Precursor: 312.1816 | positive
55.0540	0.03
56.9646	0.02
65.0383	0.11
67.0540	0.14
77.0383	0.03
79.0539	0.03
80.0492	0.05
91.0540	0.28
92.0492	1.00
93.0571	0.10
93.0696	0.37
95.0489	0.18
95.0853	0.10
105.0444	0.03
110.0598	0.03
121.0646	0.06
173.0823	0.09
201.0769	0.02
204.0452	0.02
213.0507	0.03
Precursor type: [M+H]+. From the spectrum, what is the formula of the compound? C17H21N5O. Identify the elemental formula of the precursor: C17H22N5O+. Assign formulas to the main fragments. 95.0853 C7H11+, 95.0489 C6H7O+, 93.0696 C7H9+, 93.0571 C6H7N+, 92.0492 C6H6N+, 91.0540 C7H7+, 67.0540 C5H7+, 65.0383 C5H5+. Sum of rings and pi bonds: 10. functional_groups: amide; primary amine; pyridine; pyrazole. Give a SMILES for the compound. NC1CC2CC(C(=O)Nc3cnn(Cc4cccnc4)c3)CC12. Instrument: Orbitrap ID-X. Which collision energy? NCE 60%.
